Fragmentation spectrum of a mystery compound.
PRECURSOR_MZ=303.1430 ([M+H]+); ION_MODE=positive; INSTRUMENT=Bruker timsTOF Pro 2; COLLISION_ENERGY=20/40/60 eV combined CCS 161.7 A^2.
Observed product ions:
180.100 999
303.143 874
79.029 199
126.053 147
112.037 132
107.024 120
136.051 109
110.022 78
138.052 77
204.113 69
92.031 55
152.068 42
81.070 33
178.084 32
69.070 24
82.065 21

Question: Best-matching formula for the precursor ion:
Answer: C13H18F3N4O+
Question: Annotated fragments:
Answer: 180.100 C8H13F3N+, 126.053 C4H7F3N+, 79.029 C4H3N2+
Question: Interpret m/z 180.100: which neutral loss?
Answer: C5H5N3O
Question: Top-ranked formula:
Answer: C13H17F3N4O
Question: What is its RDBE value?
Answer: 6
Question: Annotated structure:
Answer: O=C(NCC1CCN(CC(F)(F)F)CC1)c1cnccn1
